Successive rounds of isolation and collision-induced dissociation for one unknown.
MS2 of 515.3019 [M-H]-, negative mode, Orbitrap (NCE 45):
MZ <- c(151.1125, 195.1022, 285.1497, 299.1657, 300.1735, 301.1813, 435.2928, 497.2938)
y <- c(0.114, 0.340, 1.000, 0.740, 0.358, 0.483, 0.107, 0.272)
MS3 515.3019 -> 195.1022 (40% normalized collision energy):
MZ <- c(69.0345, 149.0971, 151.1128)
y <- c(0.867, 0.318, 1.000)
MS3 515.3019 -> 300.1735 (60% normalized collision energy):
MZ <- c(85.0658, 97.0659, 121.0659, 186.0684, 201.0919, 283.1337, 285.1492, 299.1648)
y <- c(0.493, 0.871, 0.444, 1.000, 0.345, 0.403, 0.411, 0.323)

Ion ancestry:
C30H43O7- -(C19H28O4)-> C11H15O3-
C30H43O7- -(C11H19O4)-> C19H24O3-
FORMULA	C30H44O7
SMILES	CC(CC(=O)CC(C)C1CC(O)C2(C)C3=C(C(=O)CC12C)C1(C)CCC(=O)C(C)(C)C1CC3O)C(=O)O
NAME	Ganoderic acid A
